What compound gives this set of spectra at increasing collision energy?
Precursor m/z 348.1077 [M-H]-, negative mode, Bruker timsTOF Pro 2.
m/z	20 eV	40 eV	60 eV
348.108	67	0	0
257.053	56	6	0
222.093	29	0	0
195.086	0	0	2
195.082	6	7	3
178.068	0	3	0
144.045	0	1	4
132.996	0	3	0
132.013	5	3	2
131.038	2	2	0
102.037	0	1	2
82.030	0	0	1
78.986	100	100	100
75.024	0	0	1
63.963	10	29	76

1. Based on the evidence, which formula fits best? C18H20FNO3S
2. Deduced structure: CS(=O)(=O)CCC(=O)NC(Cc1ccccc1)c1ccccc1F
